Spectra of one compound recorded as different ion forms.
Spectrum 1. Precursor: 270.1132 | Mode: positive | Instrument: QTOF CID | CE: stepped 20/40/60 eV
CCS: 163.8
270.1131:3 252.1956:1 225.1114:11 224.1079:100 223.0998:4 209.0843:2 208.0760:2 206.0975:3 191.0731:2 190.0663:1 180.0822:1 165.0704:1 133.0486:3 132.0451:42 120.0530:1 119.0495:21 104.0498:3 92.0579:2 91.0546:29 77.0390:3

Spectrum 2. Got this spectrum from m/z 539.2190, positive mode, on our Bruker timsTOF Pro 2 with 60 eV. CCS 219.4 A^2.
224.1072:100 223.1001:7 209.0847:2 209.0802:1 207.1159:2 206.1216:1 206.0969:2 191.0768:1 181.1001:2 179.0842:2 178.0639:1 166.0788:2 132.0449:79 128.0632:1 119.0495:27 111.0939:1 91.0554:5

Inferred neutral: 269.1059 from 270.1132 as [M+H]+, 269.1059 from 539.2190 as [2M+H]+
formula	C16H15NO3
fragments	from the [2M+H]+ precursor, 224.1072 C15H14NO+; 223.1001 C15H13NO+; 132.0449 C8H6NO+; 119.0495 C8H7O+; 91.0554 C7H7+
smiles	Cc1cccc(C(=O)Nc2cccc(CC(=O)O)c2)c1
name	2-[3-(3-methylbenzamido)phenyl]acetic acid
